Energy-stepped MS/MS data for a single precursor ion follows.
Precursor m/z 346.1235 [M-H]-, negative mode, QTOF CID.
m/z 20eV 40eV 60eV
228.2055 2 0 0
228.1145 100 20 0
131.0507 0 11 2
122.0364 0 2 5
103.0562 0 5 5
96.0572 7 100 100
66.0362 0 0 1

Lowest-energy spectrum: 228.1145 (C13H14N3O-) on top. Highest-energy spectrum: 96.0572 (C4H6N3-) on top.
Question: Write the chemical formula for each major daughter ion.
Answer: 228.1145 C13H14N3O-; 131.0507 C9H7O-; 96.0572 C4H6N3-
Question: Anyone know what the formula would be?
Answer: C17H21N3O3S
Question: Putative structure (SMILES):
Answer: Cc1cc(NC(=O)CCc2ccccc2)n(C2CCS(=O)(=O)C2)n1
Question: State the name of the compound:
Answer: N-[1-(1,1-dioxo-1lambda6-thiolan-3-yl)-3-methyl-1H-pyrazol-5-yl]-3-phenylpropanamide
